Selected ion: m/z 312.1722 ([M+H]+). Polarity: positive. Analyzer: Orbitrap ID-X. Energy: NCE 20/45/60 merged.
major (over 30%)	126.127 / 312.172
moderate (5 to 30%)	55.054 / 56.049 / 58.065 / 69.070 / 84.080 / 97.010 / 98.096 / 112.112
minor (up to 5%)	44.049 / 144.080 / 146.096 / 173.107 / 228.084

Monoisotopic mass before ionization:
311.1652
What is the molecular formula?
C17H26ClNO2
Fragment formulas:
126.127 C8H16N+; 112.112 C7H14N+; 98.096 C6H12N+; 84.080 C5H10N+; 69.070 C5H9+; 58.065 C3H8N+; 56.049 C3H6N+; 55.054 C4H7+
Top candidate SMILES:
Cc1cc(Cl)ccc1OCCOCCN1CCC(C)CC1
